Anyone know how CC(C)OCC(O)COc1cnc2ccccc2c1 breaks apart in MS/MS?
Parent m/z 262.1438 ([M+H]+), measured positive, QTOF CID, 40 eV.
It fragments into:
[146.0608,1.00]
[128.0502,0.02]
[118.0659,0.06]
[117.0582,0.04]
[91.0551,0.06]
CCS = 164.7
